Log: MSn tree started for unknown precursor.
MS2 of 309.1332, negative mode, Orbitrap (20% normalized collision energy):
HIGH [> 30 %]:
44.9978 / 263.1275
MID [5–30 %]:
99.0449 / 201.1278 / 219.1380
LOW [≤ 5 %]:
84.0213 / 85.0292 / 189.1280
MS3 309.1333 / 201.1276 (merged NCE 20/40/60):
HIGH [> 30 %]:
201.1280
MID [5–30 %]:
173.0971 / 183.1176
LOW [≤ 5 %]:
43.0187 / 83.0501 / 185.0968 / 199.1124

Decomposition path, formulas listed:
C16H21O6-, minus C2H4O5 gives C14H17O-
Which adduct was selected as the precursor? [M+HCOO]-. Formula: C15H20O4. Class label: Terpene lactones. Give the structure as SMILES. C1=C(C)CCC=C(CO)CC(O)C2C(=C)C(=O)OC12. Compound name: (6Z,10E)-4-hydroxy-6-(hydroxymethyl)-10-methyl-3-methylidene-3a,4,5,8,9,11a-hexahydrocyclodeca[b]furan-2-one.
